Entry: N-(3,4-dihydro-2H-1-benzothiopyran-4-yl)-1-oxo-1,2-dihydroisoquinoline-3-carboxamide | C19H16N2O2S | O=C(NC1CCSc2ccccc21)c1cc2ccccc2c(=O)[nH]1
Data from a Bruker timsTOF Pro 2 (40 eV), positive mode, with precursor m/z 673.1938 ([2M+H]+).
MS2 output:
149.042 = 100 C9H9S+
172.040 = 12 C10H6NO2+
189.067 = 62 C10H9N2O2+
Ion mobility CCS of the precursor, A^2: 273.7
